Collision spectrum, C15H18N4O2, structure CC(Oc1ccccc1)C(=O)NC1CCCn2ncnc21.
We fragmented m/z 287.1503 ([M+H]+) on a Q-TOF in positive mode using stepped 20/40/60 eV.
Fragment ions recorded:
M/Z|Intensity|annotation
70.0405|35|C2H4N3+
77.0392|294|C6H5+
91.0548|58|C7H7+
93.0705|96|C7H9+
121.0651|373|C8H9O+
122.0715|1000|C6H8N3+
137.0824|404|C6H9N4+
139.0982|207|C6H11N4+
161.0826|34|C8H9N4+
165.1137|166|C8H13N4+
194.1164|108|C11H16NO2+
287.1509|799|C15H19N4O2+
